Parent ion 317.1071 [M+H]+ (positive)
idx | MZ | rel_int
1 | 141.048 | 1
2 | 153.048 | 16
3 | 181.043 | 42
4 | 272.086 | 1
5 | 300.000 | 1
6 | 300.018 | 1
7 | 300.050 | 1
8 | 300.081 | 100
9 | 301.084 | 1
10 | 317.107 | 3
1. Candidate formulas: C23H12N2 (-0.7 ppm), C15H22ClO3P (+1.0 ppm), C15H16N4O2S (+1.4 ppm), C12H23ClFO4P (-2.6 ppm), C10H17ClN8S (+4.1 ppm); 27 CHNOPSFCl formulas within 5 ppm
2. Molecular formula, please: C15H16N4O2S
3. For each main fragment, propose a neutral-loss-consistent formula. 300.081 C15H14N3O2S+; 181.043 C8H9N2OS+; 153.048 C7H9N2S+
4. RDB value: 10
5. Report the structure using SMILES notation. Cc1cc(C)nc(SCC(=O)Nc2oc(C)c(C)c2C#N)n1
6. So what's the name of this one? N-(3-cyano-4,5-dimethyl-2-furyl)-2-[(4,6-dimethyl-2-pyrimidinyl)sulfanyl]acetamide
7. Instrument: Orbitrap ID-X
8. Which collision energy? NCE 20%
